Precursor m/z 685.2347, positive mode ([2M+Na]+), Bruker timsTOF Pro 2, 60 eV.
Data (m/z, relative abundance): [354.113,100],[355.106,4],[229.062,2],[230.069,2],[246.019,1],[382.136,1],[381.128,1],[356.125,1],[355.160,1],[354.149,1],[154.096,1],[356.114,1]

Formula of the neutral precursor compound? C18H18FNO4. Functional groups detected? ester; amide; methoxy; benzene ring; aryl fluoride. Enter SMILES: COC(=O)CCNC(=O)c1ccc(-c2ccc(OC)cc2)cc1F.
